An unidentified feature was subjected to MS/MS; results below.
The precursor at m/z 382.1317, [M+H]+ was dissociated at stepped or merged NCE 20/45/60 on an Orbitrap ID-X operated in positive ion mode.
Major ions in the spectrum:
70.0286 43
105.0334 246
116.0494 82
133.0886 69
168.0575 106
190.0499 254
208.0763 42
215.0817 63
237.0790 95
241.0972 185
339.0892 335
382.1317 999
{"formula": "C21H20ClN3O2", "smiles": "Cc1ccc(Cl)cc1N1CCN(C(=O)c2cc(-c3ccccc3)on2)CC1"}
